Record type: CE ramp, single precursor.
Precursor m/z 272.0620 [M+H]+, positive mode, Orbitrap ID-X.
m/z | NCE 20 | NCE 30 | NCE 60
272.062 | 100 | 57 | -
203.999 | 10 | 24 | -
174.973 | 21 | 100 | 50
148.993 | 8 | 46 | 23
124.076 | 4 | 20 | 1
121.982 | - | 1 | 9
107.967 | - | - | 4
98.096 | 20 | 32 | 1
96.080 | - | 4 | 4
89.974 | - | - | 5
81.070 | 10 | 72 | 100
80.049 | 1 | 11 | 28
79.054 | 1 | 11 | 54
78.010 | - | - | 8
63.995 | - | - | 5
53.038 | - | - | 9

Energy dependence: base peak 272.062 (C11H15ClN3OS+) at low CE -> 81.070 (C6H9+) at high CE.
Question: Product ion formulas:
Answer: 203.999 C6H7ClN3OS+, 174.973 C5H4ClN2OS+, 148.993 C4H6ClN2S+, 124.076 C7H10NO+, 98.096 C6H12N+, 81.070 C6H9+, 80.049 C5H6N+, 79.054 C6H7+
Question: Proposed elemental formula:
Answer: C11H14ClN3OS
Question: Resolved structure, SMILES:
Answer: Cc1nsc(NC(=O)N2CC3CCCC32)c1Cl
Question: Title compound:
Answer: N-(4-chloro-3-methyl-1,2-thiazol-5-yl)-6-azabicyclo[3.2.0]heptane-6-carboxamide
